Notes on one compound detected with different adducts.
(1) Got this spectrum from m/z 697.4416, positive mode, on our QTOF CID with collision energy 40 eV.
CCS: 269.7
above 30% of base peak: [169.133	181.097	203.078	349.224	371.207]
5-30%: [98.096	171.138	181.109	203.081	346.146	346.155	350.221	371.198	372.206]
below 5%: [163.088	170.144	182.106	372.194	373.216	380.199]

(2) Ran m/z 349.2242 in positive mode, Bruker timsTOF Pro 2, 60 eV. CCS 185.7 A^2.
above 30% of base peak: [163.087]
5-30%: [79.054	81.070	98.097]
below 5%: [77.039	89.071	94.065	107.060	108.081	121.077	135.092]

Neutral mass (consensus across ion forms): 348.2172 from 697.4416 as [2M+H]+; 348.2169 from 349.2242 as [M+H]+
Formula	C18H28N4O3
Fragments	from the [M+H]+ precursor, 163.087 C9H11N2O+, 98.097 C6H12N+, 94.065 C6H8N+, 81.070 C6H9+, 79.054 C6H7+
Smiles	Cc1nc(C(=O)OC2CCC(NC(=O)NCC)CC2)c2n1CCCC2
